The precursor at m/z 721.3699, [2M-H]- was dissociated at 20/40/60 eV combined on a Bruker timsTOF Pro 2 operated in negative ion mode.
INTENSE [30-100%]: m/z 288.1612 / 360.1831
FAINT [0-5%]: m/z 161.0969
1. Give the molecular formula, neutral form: C20H27NO5
2. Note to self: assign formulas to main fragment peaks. 360.1831 C20H26NO5-, 288.1612 C17H22NO3-
3. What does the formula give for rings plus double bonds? 8
4. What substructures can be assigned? carboxylic acid; amide; benzene ring
5. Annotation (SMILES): O=C(O)CCN(C(=O)c1cccc(OC2CCCC2)c1)C1CCOCC1
